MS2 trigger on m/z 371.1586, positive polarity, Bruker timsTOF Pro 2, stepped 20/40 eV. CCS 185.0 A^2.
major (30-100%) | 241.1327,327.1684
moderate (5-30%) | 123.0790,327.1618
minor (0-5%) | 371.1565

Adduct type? [M+Na]+. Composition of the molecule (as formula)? C18H24N2O5. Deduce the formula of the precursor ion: C18H24N2NaO5+. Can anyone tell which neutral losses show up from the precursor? CO2 (carbon dioxide) to 327.1684. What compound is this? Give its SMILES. COC(C)(C(=O)O)C(=O)N1CCC(NC(=O)c2ccccc2C)CC1.
